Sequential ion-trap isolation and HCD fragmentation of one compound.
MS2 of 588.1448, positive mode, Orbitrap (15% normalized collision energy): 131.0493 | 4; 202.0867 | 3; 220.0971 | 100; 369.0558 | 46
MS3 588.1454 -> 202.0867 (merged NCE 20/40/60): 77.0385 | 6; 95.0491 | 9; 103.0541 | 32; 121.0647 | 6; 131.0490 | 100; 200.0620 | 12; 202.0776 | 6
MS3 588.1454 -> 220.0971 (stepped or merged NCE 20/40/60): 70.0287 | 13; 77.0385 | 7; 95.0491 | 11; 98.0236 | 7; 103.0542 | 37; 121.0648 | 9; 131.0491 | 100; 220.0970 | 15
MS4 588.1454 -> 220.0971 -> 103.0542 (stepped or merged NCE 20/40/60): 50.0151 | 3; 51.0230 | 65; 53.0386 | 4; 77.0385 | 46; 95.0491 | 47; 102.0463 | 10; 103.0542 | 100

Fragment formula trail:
C32H28Cl2N3O4+ -(C20H16Cl2N2O2)-> C12H12NO2+
C32H28Cl2N3O4+ -(C20H14Cl2N2O)-> C12H14NO3+ -(C4H7NO3)-> C8H7+
Which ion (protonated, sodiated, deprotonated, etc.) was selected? [M+H]+
So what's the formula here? C32H27Cl2N3O4
Predicted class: Pyrazoles
Propose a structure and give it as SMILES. COc1ccc2cc(-c3cc(-c4cc(Cl)cc(Cl)c4)nn3C(C)c3ccc(C(=O)NCCC(=O)O)cc3)ccc2c1
